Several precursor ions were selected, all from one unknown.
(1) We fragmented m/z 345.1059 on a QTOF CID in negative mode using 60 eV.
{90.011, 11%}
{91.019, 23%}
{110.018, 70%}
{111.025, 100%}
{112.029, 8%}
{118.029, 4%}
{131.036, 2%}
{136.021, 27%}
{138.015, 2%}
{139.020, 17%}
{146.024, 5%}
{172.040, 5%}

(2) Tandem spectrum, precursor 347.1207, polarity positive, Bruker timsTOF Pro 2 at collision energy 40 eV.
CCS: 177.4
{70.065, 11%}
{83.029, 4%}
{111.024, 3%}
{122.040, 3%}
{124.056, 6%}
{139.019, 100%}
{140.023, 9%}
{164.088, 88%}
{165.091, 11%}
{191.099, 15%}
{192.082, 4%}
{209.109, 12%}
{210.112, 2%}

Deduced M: 346.1132 from 345.1059 as [M-H]-; 346.1134 from 347.1207 as [M+H]+.
Formula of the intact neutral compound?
C18H16F2N2O3
Fragment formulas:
from the [M+H]+ precursor, 209.109 C11H14FN2O+, 192.082 C11H11FNO+, 139.019 C7H4FO2+, 124.056 C7H7FN+, 70.065 C4H8N+
Molecular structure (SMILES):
O=C(NC1CCCN(c2ccccc2F)C1=O)c1ccc(O)cc1F
